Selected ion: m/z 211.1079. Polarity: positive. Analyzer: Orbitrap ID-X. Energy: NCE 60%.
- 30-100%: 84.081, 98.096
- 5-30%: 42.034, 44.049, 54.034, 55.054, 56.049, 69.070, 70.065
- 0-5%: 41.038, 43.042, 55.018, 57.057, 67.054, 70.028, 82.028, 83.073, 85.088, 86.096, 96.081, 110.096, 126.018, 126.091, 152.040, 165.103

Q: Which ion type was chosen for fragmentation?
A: [M+H]+
Q: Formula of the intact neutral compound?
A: C10H14N2O3
Q: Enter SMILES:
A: O=C(O)c1cc(CN2CCCCC2)on1
